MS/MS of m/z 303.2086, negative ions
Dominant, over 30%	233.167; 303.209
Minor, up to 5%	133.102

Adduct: [M-H]-
Neutral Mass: 304.2151
Formula: C18H28N2O2
Fragments: 233.167 C14H21N2O-, 133.102 C10H13-
Smiles: C(C)(C)Cc1ccc(C(C)NC(=O)CNC(=O)CCC)cc1
Name: N-[({1-[4-(2-methylpropyl)phenyl]ethyl}carbamoyl)methyl]butanamide
Instrument: Bruker timsTOF Pro 2
Collision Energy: 20/40/60 eV combined
Ccs: 189.8
